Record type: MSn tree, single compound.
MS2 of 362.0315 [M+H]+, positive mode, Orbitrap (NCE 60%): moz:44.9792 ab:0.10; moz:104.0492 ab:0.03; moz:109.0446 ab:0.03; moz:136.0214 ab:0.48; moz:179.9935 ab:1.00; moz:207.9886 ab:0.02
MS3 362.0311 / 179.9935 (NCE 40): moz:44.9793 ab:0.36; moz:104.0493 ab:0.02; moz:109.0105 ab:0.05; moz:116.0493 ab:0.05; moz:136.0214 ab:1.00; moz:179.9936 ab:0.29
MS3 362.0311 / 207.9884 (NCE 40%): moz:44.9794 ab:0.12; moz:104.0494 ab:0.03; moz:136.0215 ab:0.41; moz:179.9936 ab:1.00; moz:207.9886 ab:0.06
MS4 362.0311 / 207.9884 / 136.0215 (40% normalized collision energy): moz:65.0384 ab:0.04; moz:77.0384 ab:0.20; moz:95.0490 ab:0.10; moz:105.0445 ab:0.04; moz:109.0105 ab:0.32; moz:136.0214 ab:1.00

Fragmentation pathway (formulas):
C17H13FNO3S2+, minus C9H7FO3 gives C8H6NS2+
C17H13FNO3S2+, minus C8H7FO2 gives C9H6NOS2+, minus C2OS gives C7H6NS+
Give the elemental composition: C17H12FNO3S2
Output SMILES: O=C(CSc1nc2ccccc2s1)OCC(=O)c1ccc(F)cc1
